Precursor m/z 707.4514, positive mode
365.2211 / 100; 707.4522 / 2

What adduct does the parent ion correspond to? [2M+Na]+. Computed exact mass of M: 342.2307. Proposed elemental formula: C21H30N2O2. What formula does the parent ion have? C42H60N4NaO4+. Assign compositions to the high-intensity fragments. 365.2211 C21H30N2NaO2+. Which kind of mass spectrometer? Bruker timsTOF Pro 2. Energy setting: stepped 20/40/60 eV. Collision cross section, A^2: 274.5.
